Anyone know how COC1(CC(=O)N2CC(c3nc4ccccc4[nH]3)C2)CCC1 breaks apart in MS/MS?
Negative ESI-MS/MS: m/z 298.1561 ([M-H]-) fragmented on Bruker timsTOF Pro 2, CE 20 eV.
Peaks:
172.088 999
298.156 515
266.130 143
143.061 73
CCS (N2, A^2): 199.1
